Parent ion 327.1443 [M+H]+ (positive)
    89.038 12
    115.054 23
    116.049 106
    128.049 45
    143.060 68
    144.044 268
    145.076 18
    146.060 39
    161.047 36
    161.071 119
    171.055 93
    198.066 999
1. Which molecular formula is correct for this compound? C17H18N4O3
2. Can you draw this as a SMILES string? O=C(Cn1c(-c2nnco2)cc2ccccc21)NCC1CCCO1
3. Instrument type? Orbitrap ID-X
4. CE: 60% (normalized)
